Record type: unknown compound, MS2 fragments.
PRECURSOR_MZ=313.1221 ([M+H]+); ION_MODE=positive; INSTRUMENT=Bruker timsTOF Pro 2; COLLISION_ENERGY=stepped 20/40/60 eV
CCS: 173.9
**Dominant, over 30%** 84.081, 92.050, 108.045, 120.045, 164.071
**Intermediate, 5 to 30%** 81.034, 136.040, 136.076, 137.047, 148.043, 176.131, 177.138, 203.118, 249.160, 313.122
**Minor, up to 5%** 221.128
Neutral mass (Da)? 312.1144. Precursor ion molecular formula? C14H21N2O4S+. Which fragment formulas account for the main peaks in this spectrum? 120.045 C7H6NO+; 108.045 C6H6NO+; 84.081 C5H10N+. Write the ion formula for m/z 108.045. C6H6NO+. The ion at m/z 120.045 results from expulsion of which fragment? C7H15NO3S. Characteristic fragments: 84.081 = tetrahydropyridinium (piperidine type). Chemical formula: C14H20N2O4S. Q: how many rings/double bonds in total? 6. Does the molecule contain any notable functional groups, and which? ester; aniline nitrogen; sulfonamide; benzene ring; piperidine. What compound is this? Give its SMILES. c1(C(=O)OCC)ccc(NS(=O)(=O)N2CCCCC2)cc1.
